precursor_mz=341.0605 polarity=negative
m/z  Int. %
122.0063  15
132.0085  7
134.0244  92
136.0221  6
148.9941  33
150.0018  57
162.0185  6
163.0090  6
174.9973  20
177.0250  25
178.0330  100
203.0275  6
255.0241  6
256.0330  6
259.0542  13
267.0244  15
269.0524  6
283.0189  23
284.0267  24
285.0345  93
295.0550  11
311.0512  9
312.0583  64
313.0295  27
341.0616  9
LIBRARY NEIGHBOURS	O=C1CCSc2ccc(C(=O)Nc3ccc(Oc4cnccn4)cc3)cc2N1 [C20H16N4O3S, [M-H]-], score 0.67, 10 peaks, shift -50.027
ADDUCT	[M-H]-
FORMULA	C17H14N2O4S
FRAGMENTS	313.0295 C15H9N2O4S-; 312.0583 C16H12N2O3S-; 285.0345 C14H9N2O3S-; 284.0267 C14H8N2O3S-; 178.0330 C9H8NOS-; 150.0018 C7H4NOS-; 148.9941 C7H3NOS-; 134.0244 C7H4NO2-
GROUPS	amide, lactam, thioether, benzene ring
NAME	N-(1,3-dioxaindan-5-yl)-4-oxo-2,3,4,5-tetrahydro-1,5-benzothiazepine-7-carboxamide
SMILES	O=C1CCSc2ccc(C(=O)Nc3ccc4c(c3)OCO4)cc2N1
INSTRUMENT	Bruker timsTOF Pro 2
COLLISION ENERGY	40 eV
CCS	184.4
